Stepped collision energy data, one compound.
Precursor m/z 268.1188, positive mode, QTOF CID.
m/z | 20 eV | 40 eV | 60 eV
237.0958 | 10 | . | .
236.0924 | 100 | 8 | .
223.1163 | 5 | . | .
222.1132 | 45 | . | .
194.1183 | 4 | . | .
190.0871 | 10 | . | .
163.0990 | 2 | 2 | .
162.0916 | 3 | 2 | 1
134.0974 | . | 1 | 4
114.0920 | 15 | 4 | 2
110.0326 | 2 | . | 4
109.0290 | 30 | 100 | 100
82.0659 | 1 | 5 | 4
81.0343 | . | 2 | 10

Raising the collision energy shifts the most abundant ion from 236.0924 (C12H14NO4+) to 109.0290 (C6H5O2+).
Which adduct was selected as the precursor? [M+H]+. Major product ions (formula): 236.0924 C12H14NO4+, 222.1132 C12H16NO3+, 114.0920 C6H12NO+, 109.0290 C6H5O2+. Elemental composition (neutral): C13H17NO5. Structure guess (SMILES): COCC1(C(=O)O)CCCN1C(=O)c1occc1C.
